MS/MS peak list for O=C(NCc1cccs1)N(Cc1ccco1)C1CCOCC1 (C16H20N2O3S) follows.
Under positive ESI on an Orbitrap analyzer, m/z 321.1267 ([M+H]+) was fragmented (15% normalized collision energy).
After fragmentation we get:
81.033  1000 <C5H5O+>, 114.091  313 <C6H12NO+>, 102.091  260 <C5H12NO+>, 97.010  169 <C5H5S+>, 177.037  135
321.127  50 <C16H21N2O3S+>, 182.117  42 <C10H16NO2+>, 112.021  24 <C5H6NS+>
